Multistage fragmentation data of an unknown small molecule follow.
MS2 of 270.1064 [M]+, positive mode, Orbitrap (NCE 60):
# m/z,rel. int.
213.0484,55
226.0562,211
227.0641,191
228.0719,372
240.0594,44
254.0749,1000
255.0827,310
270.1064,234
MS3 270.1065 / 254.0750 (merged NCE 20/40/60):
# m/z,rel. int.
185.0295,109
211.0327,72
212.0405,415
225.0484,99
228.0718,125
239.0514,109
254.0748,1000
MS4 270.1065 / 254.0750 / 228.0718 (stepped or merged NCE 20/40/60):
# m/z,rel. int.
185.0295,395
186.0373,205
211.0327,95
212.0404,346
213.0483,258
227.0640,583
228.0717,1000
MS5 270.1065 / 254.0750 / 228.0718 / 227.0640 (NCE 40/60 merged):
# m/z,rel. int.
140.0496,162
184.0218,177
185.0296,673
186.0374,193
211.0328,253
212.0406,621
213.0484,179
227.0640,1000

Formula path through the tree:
C15H16N3S+, minus CH4 gives C14H12N3S+, minus CN gives C13H12N2S+, minus H gives C13H11N2S+
1. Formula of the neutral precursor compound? C15H16N3S+
2. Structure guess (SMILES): CNc1ccc2nc3ccc(=[N+](C)C)cc-3sc2c1
